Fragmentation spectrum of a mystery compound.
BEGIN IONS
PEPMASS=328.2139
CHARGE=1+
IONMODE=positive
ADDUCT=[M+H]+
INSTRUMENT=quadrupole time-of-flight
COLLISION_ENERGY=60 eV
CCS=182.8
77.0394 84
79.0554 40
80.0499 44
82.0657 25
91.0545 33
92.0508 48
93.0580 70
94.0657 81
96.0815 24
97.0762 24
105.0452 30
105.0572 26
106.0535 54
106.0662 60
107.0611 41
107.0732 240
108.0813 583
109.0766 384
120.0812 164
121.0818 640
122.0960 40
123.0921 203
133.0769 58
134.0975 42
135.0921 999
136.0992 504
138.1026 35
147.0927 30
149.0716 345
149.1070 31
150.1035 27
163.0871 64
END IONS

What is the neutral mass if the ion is [M+H]+? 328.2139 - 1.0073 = 327.2066 Da.
Within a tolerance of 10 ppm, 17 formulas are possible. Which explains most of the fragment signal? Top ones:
C15H26FN5O2 -1.3 ppm, 87%
C18H25N5O +2.2 ppm, 87%
C16H30N3O2P -2.9 ppm, 87%
C15H29N5OS -8.1 ppm, 87%
Result: C18H25N5O (+2.2 ppm, RDBE 9). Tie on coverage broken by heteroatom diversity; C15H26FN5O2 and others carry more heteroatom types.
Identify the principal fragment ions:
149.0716 C8H9N2O+, loss of C10H17N3
136.0992 C8H12N2+, loss of C10H14N3O
135.0921 C8H11N2+, loss of C10H15N3O
123.0921 C7H11N2+, loss of C11H15N3O
120.0812 C8H10N+, loss of C10H16N4O
109.0766 C6H9N2+, loss of C12H17N3O
108.0813 C7H10N+, loss of C11H16N4O
107.0732 C7H9N+, loss of C11H17N4O
77.0394 C6H5+, loss of C12H21N5O
Suggested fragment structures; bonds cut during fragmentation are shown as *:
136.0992 *NCc1cc(C)nc(C)c1
135.0921 *NCc1cc(C)nc(C)c1
123.0921 *CC(*)c1cnn(C)c1C
120.0812 *Cc1cc(C)nc(C)c1
Compound: Cc1cc(CNC(=O)C2CNCC2c2cnn(C)c2C)cc(C)n1; Formula: C18H25N5O
